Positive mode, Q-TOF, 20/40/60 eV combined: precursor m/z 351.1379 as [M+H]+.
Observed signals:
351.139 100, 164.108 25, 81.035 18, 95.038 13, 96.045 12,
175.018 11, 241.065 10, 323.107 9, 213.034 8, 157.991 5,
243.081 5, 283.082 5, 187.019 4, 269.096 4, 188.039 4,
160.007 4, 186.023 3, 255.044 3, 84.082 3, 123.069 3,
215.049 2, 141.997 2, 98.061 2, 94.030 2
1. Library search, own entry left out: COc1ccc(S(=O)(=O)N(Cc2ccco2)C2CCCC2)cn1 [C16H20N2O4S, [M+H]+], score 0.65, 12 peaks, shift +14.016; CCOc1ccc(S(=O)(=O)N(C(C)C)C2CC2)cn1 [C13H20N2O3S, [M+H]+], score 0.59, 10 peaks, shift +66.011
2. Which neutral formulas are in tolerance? C17H22N2O4S (+1.7 ppm), C14H20F2N2O6 (+4.8 ppm), C18H23O5P (+6.6 ppm); 83 CHNOPSFCl formulas within 10 ppm
3. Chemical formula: C17H22N2O4S
4. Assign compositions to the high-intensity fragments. 164.108 C10H14NO+; 95.038 C5H5NO+; 81.035 C5H5O+
5. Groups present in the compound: sulfonamide, pyridine, furan
6. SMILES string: CCOc1ccc(S(=O)(=O)N(Cc2ccco2)C2CCCC2)cn1
